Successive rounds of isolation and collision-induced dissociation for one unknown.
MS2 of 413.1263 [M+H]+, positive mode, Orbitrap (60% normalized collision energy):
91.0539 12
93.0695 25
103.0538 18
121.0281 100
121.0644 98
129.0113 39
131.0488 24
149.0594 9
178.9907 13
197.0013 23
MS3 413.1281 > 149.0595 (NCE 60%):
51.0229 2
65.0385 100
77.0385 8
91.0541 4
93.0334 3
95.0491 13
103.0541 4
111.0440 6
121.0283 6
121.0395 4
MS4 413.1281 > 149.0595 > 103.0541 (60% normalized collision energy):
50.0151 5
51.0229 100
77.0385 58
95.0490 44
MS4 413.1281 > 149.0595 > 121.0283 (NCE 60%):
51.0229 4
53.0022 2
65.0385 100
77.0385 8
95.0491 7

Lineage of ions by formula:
C20H21N4O4S+ -(C11H12N4O2S)-> C9H9O2+ -(CH2O2)-> C8H7+
C20H21N4O4S+ -(C11H12N4O2S)-> C9H9O2+ -(C2H4)-> C7H5O2+
What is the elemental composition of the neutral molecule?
C20H20N4O4S
Suggested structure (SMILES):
CCOc1ccccc1C(=O)N1CCN(C(=O)c2cnc3sccn3c2=O)CC1
